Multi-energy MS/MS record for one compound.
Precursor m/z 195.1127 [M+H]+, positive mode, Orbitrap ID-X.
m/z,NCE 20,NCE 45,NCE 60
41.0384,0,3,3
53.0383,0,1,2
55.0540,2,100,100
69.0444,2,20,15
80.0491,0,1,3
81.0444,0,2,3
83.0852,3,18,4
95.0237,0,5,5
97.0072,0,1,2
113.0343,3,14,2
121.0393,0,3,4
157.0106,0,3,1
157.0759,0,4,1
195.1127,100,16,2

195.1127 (C10H15N2O2+) dominates at low energy and 55.0540 (C4H7+) at high energy.
Fragments	113.0343 C4H5N2O2+, 83.0852 C6H11+, 69.0444 C3H5N2+, 55.0540 C4H7+
Formula	C10H14N2O2
Smiles	O=C(O)c1cn[nH]c1C1CCCCC1
